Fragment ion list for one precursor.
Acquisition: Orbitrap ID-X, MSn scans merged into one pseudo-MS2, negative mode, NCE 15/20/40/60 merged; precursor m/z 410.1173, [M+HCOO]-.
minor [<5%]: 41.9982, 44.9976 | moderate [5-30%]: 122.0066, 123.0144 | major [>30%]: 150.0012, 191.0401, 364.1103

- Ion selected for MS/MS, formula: C21H20N3O4S-
- Fragment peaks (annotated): 364.1103 C20H18N3O2S-, 150.0012 C7H4NOS-, 123.0144 C6H5NS-, 122.0066 C6H4NS-, 41.9982 CNO-
- Which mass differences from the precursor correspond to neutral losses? CH2O2 (formic acid from the adduct) to 364.1103
- Identify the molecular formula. C20H19N3O2S
- How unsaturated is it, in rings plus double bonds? 13
- Does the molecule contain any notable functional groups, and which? amide; thioether; benzene ring
- Structural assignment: Cc1ccccc1-c1nnc(CSc2ccc(NC(=O)C3CC3)cc2)o1
- Which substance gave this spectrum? N-[4-({[5-(2-METHYLPHENYL)-1,3,4-OXADIAZOL-2-YL]METHYL}SULFANYL)PHENYL]CYCLOPROPANECARBOXAMIDE
